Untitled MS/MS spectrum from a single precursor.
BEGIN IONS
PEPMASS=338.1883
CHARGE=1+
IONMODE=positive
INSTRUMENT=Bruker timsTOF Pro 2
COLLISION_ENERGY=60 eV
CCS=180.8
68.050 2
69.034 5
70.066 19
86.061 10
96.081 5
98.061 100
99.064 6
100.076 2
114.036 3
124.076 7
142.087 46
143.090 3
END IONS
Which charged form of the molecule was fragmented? [M+H]+
Neutral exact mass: 337.1802
Formula, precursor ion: C17H25FN3O3+
Determine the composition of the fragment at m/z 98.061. C5H8NO+
Formula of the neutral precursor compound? C17H24FN3O3
Total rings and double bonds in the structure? 7
Notes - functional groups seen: lactam; alcohol; tertiary amine; pyridine; piperidine; aryl fluoride
Structure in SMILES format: O=C1CCCN1CC(O)CN1CCC(Oc2ncccc2F)CC1
